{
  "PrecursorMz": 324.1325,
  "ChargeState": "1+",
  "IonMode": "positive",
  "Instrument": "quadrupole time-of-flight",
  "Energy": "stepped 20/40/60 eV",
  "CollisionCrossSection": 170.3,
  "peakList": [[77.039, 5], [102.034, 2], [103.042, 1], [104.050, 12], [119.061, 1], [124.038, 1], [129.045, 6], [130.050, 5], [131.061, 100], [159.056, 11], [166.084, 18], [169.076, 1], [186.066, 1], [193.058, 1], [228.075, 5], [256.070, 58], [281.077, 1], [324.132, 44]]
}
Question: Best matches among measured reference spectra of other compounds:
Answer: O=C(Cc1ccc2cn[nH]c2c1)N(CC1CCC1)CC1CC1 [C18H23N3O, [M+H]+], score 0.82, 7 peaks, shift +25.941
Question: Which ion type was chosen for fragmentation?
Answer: [M+H]+
Question: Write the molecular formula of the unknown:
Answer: C16H16F3N3O
Question: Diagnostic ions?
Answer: 77.039 = phenyl
Question: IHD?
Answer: 9
Question: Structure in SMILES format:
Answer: CC(C1CC1)N(CC(F)(F)F)C(=O)c1cnc2ccccc2n1
